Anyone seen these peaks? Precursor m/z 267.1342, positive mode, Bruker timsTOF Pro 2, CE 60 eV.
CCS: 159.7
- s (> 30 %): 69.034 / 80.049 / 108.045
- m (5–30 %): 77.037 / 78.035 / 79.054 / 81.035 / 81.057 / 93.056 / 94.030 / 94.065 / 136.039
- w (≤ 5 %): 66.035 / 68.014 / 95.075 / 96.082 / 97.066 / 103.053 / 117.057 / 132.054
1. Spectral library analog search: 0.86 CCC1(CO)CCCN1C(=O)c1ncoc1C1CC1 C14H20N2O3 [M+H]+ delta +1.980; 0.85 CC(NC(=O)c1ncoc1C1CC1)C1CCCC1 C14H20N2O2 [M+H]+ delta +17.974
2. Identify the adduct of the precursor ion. [M+H]+
3. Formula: C13H18N2O4
4. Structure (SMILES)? CC1(CO)CC(O)CN1C(=O)c1ncoc1C1CC1
